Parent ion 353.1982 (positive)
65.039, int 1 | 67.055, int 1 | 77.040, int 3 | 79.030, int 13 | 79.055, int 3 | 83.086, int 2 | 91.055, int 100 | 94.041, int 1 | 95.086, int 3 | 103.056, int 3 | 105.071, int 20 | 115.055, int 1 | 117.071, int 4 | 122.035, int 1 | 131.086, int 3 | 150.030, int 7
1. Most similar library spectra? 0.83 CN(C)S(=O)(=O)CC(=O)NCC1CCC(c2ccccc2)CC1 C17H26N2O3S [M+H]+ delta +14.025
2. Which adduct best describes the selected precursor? [M+H]+
3. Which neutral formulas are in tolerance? C20H24N4O2 (+2.8 ppm), C20H32OS2 (+4.2 ppm), C14H29ClN4O4 (+9.1 ppm); 39 CHNOPSFCl formulas within 10 ppm
4. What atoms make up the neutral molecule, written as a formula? C20H24N4O2
5. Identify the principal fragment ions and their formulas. 150.030 C6H4N3O2+, 117.071 C9H9+, 105.071 C8H9+, 91.055 C7H7+, 79.030 C4H3N2+
6. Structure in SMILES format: NC(=O)c1nccnc1C(=O)NCC1(c2ccccc2)CCCCCC1
7. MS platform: Bruker timsTOF Pro 2
8. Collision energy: 60 eV
9. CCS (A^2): 185.6
